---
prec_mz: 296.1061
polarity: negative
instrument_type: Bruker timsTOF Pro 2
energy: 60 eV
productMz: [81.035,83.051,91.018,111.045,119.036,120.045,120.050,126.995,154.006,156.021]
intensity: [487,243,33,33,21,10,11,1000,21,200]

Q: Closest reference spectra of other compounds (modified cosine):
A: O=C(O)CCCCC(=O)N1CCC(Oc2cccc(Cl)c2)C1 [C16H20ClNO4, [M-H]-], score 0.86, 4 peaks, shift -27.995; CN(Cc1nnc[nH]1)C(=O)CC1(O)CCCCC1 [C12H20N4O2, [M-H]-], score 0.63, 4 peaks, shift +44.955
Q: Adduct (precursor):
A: [M-H]-
Q: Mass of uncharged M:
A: 297.1132
Q: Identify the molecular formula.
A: C15H20ClNO3
Q: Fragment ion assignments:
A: 156.021 C7H7ClNO-, 126.995 C6H4ClO-, 111.045 C6H7O2-, 83.051 C5H7O-, 81.035 C5H5O-
Q: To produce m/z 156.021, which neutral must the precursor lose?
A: C8H12O2
Q: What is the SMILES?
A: CCOc1cc(Cl)ccc1CNC(=O)C1(O)CCCC1
Q: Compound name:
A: N-[(4-chloro-2-ethoxyphenyl)methyl]-1-hydroxycyclopentane-1-carboxamide
